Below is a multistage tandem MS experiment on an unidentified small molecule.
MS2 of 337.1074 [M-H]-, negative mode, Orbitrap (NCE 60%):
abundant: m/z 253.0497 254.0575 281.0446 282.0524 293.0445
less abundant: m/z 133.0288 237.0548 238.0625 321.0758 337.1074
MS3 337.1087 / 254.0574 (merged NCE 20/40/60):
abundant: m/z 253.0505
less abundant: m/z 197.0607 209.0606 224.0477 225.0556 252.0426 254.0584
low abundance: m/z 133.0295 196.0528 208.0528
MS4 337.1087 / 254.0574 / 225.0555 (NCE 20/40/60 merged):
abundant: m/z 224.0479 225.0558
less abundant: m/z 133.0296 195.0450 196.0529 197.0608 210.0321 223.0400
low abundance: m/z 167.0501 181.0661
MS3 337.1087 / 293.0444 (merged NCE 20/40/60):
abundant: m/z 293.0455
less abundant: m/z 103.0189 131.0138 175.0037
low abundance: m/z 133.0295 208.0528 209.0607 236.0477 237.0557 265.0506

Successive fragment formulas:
C20H17O5-, minus C5H7O gives C15H10O4-, minus CHO gives C14H9O3-
C20H17O5-, minus C3H8 gives C17H9O5-
What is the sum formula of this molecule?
C20H18O5
Q: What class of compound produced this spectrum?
Phenylpropanoids and polyketides > Isoflavonoids
Putative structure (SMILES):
CC(C)=CCc1c(O)cc2occ(-c3ccc(O)cc3)c(=O)c2c1O
Molecule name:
Wighteone
Family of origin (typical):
Fabaceae
